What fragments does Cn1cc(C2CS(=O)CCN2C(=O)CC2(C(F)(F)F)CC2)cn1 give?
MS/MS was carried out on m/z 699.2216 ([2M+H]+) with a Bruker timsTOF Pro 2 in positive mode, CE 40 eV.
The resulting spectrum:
  180.059 5 = C8H10N3S+
  182.072 10
  182.076 9
  194.079 9 = C8H11F3NO+
  242.045 100 = C8H11F3NO2S+
  274.118 6 = C12H18F2N3S+
  350.115 85 = C14H19F3N3O2S+
